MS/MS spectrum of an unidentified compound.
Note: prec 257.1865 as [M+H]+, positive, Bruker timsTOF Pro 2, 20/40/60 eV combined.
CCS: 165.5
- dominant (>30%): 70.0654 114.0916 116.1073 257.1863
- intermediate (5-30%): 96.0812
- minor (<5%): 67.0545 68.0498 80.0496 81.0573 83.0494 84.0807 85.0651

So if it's [M+H]+, the molecule itself is 257.1865 - 1.0073 = 256.1792 Da.
3 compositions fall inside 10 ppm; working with C13H24N2O3 (+2.1 ppm; RDBE 3).
Product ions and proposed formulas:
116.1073 C6H14NO+, loss of C7H11NO2
114.0916 C6H12NO+, loss of C7H13NO2
96.0812 C6H10N+, loss of C7H15NO3
85.0651 C5H9O+, loss of C8H16N2O2
70.0654 C4H8N+, loss of C9H17NO3
Cleavage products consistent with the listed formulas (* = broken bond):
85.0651 *CC1CCCO1
The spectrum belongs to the C13H24N2O3 compound CC1COCC(C)N1C(=O)CNCC1CCCO1.
